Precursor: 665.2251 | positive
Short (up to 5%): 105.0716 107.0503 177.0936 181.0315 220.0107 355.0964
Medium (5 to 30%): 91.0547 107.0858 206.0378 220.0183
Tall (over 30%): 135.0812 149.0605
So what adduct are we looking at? [2M+H]+
What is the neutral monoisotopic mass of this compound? 332.1082
Formula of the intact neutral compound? C18H20O4S
Which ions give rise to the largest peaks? 149.0605 C9H9O2+; 135.0812 C9H11O+; 107.0858 C8H11+; 107.0503 C7H7O+; 91.0547 C7H7+
functional_groups: benzene ring
Exam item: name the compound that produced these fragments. 5-{[(2-ethoxyphenyl)methanesulfinyl]methyl}-2,3-dihydro-1,4-benzodioxine
Q: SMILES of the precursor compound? CCOc1ccccc1CS(=O)Cc1cccc2c1OCCO2
Which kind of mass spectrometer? Bruker timsTOF Pro 2
Energy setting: 60 eV
Collision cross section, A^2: 247.3
